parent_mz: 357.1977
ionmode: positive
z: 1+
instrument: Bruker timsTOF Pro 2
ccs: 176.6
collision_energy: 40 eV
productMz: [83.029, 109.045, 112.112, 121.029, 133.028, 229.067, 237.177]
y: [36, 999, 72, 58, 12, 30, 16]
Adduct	[M+H]+
Formula	C21H25FN2O2
Groups	amide; primary amine; benzene ring; piperidine; aryl fluoride
Smiles	CC(N)C1CCCN(C(=O)c2ccccc2OCc2ccc(F)cc2)C1
